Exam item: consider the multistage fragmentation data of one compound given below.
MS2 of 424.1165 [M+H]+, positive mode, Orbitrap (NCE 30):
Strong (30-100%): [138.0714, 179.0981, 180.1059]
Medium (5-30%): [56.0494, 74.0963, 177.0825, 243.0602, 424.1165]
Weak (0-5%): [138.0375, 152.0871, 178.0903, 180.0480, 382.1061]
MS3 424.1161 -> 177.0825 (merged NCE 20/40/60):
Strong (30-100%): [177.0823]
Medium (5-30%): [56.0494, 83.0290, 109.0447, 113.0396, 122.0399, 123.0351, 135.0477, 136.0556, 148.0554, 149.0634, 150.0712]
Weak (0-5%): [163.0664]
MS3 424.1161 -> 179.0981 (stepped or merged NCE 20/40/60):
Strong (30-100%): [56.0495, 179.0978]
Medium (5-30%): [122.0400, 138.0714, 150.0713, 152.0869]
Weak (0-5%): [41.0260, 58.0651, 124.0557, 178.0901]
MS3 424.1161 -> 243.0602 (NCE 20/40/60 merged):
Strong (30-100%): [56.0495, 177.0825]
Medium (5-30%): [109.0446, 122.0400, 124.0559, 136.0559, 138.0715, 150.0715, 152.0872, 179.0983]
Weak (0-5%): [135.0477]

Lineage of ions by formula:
C19H23FN3O3S2+ -(C9H13NO3S2)-> C10H10FN2+
C19H23FN3O3S2+ -(C9H11NO3S2)-> C10H12FN2+
{"formula": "C19H22FN3O3S2", "smiles": "CC(=O)N1CCc2sc(S(=O)(=O)N3CCN(c4ccccc4F)CC3)cc2C1", "name": "1-(2-{[4-(2-FLUOROPHENYL)PIPERAZIN-1-YL]SULFONYL}-4H,5H,6H,7H-THIENO[3,2-C]PYRIDIN-5-YL)ETHAN-1-ONE"}
